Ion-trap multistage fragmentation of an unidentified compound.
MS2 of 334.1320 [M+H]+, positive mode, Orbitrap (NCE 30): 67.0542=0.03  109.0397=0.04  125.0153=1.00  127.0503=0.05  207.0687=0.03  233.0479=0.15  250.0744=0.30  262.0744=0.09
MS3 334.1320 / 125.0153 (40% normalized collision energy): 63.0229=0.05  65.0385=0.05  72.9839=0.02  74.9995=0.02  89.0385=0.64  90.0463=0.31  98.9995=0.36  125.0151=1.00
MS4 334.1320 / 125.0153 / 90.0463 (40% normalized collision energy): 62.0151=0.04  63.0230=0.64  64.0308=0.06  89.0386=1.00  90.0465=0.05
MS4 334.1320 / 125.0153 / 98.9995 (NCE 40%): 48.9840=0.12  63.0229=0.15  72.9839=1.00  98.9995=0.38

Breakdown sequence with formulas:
C17H21ClN3O2+, minus C10H15N3O2 gives C7H6Cl+, minus Cl gives C7H6+
C17H21ClN3O2+, minus C10H15N3O2 gives C7H6Cl+, minus C2H2 gives C5H4Cl+
1. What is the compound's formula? C17H20ClN3O2
2. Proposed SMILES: Cc1cc(C(=O)NCc2ccccc2Cl)n(C2CCOCC2)n1
